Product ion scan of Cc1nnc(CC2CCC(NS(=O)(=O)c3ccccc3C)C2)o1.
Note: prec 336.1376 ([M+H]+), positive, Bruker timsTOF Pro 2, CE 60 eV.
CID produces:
91.0548 | 100 = C7H7+
99.0559 | 52 = C4H7N2O+
81.0702 | 20 = C6H9+
79.0544 | 13 = C6H7+
165.1028 | 8 = C9H13N2O+
67.0551 | 7 = C5H7+
77.0392 | 5 = C6H5+
111.0558 | 5 = C5H7N2O+
CCS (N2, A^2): 173.2
